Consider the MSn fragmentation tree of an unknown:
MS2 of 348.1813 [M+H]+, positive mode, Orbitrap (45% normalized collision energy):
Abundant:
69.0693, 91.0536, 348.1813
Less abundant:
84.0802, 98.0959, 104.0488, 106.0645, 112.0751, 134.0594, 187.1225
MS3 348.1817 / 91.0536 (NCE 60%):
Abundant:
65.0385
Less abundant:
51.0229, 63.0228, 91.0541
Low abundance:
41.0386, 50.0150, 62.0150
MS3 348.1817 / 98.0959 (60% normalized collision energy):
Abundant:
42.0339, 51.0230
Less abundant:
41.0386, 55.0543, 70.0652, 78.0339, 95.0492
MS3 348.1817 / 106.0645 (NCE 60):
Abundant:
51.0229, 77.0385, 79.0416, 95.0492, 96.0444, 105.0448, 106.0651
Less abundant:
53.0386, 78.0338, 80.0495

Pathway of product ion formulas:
C20H22N5O+, minus C13H15N5O gives C7H7+
Empirical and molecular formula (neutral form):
C20H21N5O
Compound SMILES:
O=C(c1nnn(Cc2ccccc2)c1-c1ccncc1)N1CCCCC1
